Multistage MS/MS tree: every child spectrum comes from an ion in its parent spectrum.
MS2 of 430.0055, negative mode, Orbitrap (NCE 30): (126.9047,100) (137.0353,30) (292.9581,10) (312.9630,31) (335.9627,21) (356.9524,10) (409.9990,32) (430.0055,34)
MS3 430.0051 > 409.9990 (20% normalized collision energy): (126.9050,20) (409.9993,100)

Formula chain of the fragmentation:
C15H14FIN3O3- -(FH)-> C15H13IN3O3-
Adduct: [M-H]-
Formula: C15H15FIN3O3
Smiles: C(=O)(NCC(O)CO)c1ccncc1Nc1ccc(I)cc1F
Name: Pimasertib
